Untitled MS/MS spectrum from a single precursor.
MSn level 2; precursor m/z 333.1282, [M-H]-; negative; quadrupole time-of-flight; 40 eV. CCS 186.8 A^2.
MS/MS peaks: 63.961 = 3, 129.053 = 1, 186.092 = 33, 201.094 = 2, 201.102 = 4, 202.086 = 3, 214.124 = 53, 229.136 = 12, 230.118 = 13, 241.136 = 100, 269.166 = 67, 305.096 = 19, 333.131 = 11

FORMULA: C17H22N2O3S
GROUPS: amide, sulfonamide, benzene ring, pyrrolidine
SMILES: C=CCNS(=O)(=O)c1ccc(C(=O)N2CCC3(CCC3)C2)cc1
